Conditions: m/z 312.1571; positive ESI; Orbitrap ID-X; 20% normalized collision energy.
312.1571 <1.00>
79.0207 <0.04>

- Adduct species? [M+Na]+
- Which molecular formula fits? C17H23NO3
